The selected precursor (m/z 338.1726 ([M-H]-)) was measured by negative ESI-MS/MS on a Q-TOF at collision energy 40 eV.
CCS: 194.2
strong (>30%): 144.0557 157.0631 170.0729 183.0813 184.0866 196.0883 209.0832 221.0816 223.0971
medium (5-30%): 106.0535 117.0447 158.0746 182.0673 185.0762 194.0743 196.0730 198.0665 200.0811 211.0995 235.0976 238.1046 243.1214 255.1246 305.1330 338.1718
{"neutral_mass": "339.1808", "precursor_ion": "C17H20N7O-", "fragments": "223.0971 C13H11N4-, 221.0816 C13H9N4-, 170.0729 C10H8N3-", "formula": "C17H21N7O", "rdbe": "11", "groups": "methoxy, tertiary amine, pyridine, pyrrolidine, imidazole", "smiles": "COC1CC(c2nc(-c3cccnc3)c[nH]2)N(Cc2cnnn2C)C1"}
